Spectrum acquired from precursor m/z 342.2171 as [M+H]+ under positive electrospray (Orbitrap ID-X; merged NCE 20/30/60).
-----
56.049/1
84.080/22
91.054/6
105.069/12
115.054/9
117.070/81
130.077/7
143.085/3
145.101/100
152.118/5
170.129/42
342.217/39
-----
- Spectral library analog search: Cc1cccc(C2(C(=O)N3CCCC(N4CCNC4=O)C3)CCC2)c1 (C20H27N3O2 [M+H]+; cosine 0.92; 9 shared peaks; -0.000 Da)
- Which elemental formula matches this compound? C20H27N3O2
- Marker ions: 84.080 = tetrahydropyridinium (piperidine type)
- Give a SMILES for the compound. Cc1ccccc1C1(C(=O)N2CCCC(N3CCNC3=O)C2)CCC1
